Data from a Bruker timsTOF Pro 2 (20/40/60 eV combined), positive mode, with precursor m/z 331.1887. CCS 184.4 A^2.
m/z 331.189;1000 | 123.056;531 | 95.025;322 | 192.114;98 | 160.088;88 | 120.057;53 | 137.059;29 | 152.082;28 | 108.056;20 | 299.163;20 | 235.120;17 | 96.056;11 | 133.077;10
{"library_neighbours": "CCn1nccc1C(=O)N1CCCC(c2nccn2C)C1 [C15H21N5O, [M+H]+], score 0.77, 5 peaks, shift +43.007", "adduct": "[M+H]+", "neutral_mass": "330.1804", "formula": "C16H22N6O2", "smiles": "CCn1cc(C(=O)NCC2CC(OC)CN2c2ccncn2)cn1", "name": "1-ethyl-N-{[(2R,4R)-4-methoxy-1-(pyrimidin-4-yl)pyrrolidin-2-yl]methyl}-1H-pyrazole-4-carboxamide"}
